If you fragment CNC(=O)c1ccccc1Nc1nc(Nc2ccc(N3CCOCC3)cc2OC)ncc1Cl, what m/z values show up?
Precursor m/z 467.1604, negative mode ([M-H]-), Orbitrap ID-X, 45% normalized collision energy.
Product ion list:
146.9609 / 10, 217.0850 / 33, 232.1079 / 23, 259.0382 / 65, 394.1072 / 12, 399.1568 / 22, 415.1513 / 14, 451.1283 / 100, 452.1357 / 54, 467.1589 / 12
